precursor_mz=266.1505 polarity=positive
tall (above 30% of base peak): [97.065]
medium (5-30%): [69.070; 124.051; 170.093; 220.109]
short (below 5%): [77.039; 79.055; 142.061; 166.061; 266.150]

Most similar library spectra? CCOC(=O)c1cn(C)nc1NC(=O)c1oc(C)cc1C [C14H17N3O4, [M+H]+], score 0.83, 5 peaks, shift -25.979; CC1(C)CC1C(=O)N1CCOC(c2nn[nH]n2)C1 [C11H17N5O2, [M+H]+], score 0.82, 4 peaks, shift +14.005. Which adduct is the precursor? [M+H]+. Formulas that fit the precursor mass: C13H19N3O3 (+2.2 ppm), C11H24NO4P (-4.0 ppm), C7H20N7O2P (+6.1 ppm); 10 CHNOPSFCl formulas within 10 ppm. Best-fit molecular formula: C13H19N3O3. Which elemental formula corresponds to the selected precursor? C13H20N3O3+. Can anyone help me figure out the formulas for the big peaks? 170.093 C7H12N3O2+, 124.051 C5H6N3O+, 97.065 C6H9O+. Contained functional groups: ester, amide, pyrazole. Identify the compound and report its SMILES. O=C(Nc1nn(C)cc1C(=O)OCC)C1CC1(C)C. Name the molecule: ethyl 3-(2,2-dimethylcyclopropaneamido)-1-methyl-1H-pyrazole-4-carboxylate. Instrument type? Bruker timsTOF Pro 2. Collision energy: 20/40/60 eV combined. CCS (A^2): 163.7.
